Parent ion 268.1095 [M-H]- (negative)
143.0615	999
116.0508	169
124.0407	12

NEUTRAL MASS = 269.1164
FORMULA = C15H15N3O2
PRECURSOR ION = C15H14N3O2-
FRAGMENTS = 143.0615 C9H7N2-
SMILES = O=C(CNC(=O)C1CC1)Nc1cnc2ccccc2c1
INSTRUMENT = Bruker timsTOF Pro 2
COLLISION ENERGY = 40 eV
CCS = 168.3
